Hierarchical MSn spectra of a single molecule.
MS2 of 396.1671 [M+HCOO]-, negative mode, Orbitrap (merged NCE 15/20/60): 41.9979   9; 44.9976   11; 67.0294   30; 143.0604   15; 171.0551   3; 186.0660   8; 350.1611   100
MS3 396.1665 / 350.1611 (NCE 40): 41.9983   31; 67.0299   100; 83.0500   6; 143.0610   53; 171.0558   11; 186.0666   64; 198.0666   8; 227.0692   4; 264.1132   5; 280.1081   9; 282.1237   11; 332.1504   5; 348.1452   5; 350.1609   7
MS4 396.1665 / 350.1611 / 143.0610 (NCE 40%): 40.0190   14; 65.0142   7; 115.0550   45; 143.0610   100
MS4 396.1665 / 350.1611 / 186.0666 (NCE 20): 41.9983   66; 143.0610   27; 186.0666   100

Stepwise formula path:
C20H22N5O4-, minus CH2O2 gives C19H20N5O2-, minus C10H13N3O2 gives C9H7N2-
C20H22N5O4-, minus CH2O2 gives C19H20N5O2-, minus C9H12N2O gives C10H8N3O-
Formula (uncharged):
C19H21N5O2
Predicted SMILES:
O=C(NC1CC(Cn2cccn2)CC1O)c1cccc(-c2ccn[nH]2)c1
